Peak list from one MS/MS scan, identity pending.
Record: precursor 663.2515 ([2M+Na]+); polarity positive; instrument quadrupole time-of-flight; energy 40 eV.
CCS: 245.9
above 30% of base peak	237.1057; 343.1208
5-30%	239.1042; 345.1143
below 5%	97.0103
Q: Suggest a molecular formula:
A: C15H20N4O2S
Q: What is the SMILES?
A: c1(CN(C)C(=O)CN2CCCC2c2noc(C)n2)ccsc1
Q: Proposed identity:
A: N-methyl-2-[2-(5-methyl-1,2,4-oxadiazol-3-yl)pyrrolidin-1-yl]-N-[(thiophen-3-yl)methyl]acetamide
